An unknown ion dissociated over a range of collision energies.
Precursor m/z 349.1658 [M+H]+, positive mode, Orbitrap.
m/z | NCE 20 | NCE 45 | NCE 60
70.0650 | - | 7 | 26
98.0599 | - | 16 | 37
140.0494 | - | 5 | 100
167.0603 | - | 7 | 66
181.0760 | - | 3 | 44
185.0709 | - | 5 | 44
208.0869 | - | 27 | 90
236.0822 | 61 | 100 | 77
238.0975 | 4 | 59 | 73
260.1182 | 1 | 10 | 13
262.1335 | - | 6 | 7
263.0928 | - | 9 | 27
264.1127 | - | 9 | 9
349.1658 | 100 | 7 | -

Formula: C20H20N4O2
Smiles: Cc1nn(-c2ccccc2)c2ncc(C(=O)N3CCOCC34CC4)cc12
